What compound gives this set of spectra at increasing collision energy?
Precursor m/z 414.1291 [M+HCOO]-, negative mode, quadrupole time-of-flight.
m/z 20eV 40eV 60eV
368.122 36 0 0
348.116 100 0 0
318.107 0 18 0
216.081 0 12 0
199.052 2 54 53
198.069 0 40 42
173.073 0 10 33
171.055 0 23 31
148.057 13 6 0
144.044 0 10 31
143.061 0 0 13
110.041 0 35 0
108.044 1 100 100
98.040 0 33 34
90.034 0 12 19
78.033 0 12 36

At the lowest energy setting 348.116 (C17H16F2N3O3-) is the base peak; at the highest, 108.044 (C6H6NO-) is.
Question: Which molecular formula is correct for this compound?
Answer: C17H18F3N3O3
Question: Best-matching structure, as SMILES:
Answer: O=C(NCc1coc(-c2ccccc2)n1)N1CC(CO)C(C(F)(F)F)C1
